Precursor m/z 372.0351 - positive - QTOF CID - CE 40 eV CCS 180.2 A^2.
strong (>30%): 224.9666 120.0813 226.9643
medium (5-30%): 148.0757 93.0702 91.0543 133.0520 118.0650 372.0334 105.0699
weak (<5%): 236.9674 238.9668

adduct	[M+H]+
formula	C17H14BrN3O2
smiles	Cc1ccccc1NC(=O)Cn1cnc2ccc(Br)cc2c1=O
